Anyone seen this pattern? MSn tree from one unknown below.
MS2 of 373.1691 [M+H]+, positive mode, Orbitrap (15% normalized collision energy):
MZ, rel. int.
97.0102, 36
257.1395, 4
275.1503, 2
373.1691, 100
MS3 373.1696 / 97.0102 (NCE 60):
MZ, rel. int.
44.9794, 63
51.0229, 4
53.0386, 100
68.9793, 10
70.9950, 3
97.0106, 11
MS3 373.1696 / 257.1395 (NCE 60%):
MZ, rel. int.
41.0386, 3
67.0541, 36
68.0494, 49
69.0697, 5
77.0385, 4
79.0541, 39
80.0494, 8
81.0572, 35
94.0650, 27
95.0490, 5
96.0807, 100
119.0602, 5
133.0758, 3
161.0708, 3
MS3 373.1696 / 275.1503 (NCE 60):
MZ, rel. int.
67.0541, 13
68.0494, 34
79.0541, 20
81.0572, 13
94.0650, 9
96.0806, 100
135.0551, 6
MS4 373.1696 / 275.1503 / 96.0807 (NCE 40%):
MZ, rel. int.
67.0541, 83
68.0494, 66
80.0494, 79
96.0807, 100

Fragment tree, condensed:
C19H25N4O2S+, minus C14H20N4O2 gives C5H5S+
C19H25N4O2S+, minus C5H8OS gives C14H17N4O+
C19H25N4O2S+, minus C5H6S gives C14H19N4O2+, minus C8H9N3O2 gives C6H10N+
1. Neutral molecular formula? C19H24N4O2S
2. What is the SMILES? O=C(NCC1CCN(Cc2cccs2)CC1)c1cc(=O)[nH]c(C2CC2)n1
